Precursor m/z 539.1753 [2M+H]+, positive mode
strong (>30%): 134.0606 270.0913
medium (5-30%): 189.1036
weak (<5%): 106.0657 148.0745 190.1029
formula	C11H15N3O3S
fragments	189.1036 C11H13N2O+; 134.0606 C8H8NO+; 106.0657 C7H8N+
rdbe	6
smiles	S(N)(=O)(=O)N(Cc1ccc(C(N)=O)cc1)C1CC1
instrument	Bruker timsTOF Pro 2
collision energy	40 eV
ccs	211.7
